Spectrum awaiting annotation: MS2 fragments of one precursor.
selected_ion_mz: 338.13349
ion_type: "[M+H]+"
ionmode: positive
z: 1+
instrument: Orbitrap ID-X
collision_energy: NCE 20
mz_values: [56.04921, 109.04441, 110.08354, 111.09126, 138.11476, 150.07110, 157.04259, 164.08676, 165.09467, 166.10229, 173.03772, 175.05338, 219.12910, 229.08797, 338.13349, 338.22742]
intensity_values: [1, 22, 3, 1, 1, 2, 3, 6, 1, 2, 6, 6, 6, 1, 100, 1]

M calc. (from [M+H]+): 338.13349 - 1.0073 = 337.1262 Da
Considering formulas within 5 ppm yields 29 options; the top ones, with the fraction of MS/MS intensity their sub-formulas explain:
C14H14F3N7 -0.2 ppm, 95%
C16H20FN3O2S +0.6 ppm, 100%
C14H22F2NO4P +2.3 ppm, 91%
C11H15F4N7O -3.6 ppm, 95%
Peak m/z 157.04259 is consistent with C6H9N2OS+, a subformula of C16H20FN3O2S but not of C14H14F3N7.
Formula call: C16H20FN3O2S | +0.6 ppm | RDBE 8
With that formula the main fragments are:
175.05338 C6H11N2O2S+, loss of C10H10FN
173.03772 C6H9N2O2S+, loss of C10H12FN
164.08676 C10H11FN+, loss of C6H10N2O2S
110.08354 C6H10N2+, loss of C10H11FNO2S
109.04441 C7H6F+, loss of C9H15N3O2S; fluorobenzyl
Proposed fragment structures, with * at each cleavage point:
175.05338 *S(=O)(=O)c1c(C)nn(C)c1C
173.03772 *S(=O)(=O)c1c(C)nn(C)c1C
164.08676 *N(Cc1ccccc1F)C1CC1
110.08354 *c1c(C)nn(C)c1C
Confirmed: Cc1nn(C)c(C)c1S(=O)(=O)N(Cc1ccccc1F)C1CC1 (C16H20FN3O2S).
